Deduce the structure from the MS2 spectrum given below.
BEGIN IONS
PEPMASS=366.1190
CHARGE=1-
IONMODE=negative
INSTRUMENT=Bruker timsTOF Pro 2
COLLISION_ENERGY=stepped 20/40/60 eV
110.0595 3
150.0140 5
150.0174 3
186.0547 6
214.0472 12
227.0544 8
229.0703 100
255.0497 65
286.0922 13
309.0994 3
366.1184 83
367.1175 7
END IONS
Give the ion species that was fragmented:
[M-H]-
Molecule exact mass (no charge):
367.1256
Calculated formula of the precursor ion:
C16H15F3N5O2-
Which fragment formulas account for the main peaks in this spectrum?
286.0922 C11H11F3N5O-; 255.0497 C10H6F3N4O-; 229.0703 C9H8F3N4-; 227.0544 C9H6F3N4-
m/z 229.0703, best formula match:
C9H8F3N4-
Q: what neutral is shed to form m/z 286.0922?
C5H4O
Candidate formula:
C16H16F3N5O2
Index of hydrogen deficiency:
10
Q: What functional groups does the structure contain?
amide; furan; pyrimidine; trifluoromethyl
Q: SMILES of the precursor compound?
c1ccc(CN(C)C(=O)Cc2c(C)nc3nc(C(F)(F)F)nn3c2C)o1
